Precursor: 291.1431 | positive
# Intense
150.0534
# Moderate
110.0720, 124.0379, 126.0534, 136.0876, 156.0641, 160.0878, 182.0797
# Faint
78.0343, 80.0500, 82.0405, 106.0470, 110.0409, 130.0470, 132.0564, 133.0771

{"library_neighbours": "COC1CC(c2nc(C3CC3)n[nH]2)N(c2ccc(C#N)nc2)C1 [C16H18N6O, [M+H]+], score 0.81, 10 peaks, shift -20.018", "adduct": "[M+H]+", "candidate_formulas": "C12H17F3N4O (+1.3 ppm), C14H23FO3S (+2.2 ppm), C11H21F3O5 (+5.9 ppm); 21 CHNOPSFCl formulas within 10 ppm", "formula": "C12H17F3N4O", "groups": "methoxy; tertiary amine; pyrrolidine; trifluoromethyl", "smiles": "COC1CC(c2nc(C3CC3)n[nH]2)N(CC(F)(F)F)C1", "instrument": "Bruker timsTOF Pro 2", "collision_energy": "40 eV", "ccs": "160.0"}
